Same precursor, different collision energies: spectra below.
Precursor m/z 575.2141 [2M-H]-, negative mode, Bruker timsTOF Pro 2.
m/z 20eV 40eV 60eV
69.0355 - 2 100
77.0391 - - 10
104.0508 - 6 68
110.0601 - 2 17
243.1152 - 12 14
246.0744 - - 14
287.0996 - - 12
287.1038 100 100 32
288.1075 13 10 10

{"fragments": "287.1038 C15H15N2O4-; 243.1152 C14H15N2O2-; 110.0601 C6H8NO-; 104.0508 C7H6N-; 77.0391 C6H5-", "formula": "C15H16N2O4", "smiles": "Cc1noc(C)c1CC(=O)NCc1cccc(C(=O)O)c1", "name": "3-{[2-(3,5-dimethyl-1,2-oxazol-4-yl)acetamido]methyl}benzoic acid"}
